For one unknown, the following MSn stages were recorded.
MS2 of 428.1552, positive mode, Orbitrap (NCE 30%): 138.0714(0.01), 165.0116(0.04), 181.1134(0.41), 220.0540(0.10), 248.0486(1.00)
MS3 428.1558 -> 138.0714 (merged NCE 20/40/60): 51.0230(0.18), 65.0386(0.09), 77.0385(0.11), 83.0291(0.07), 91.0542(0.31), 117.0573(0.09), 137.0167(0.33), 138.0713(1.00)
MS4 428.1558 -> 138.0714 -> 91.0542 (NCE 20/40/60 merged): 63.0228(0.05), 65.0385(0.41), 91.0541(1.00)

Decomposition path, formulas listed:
C21H23FN5O2S+ -(C13H14N4O2S)-> C8H9FN+ -(CH2FN)-> C7H7+
Question: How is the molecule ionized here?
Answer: [M+H]+
Question: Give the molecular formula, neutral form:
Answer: C21H22FN5O2S
Question: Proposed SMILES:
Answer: CCc1nc2sc(C(c3ccco3)N3CCN(c4ccccc4F)CC3)c(O)n2n1
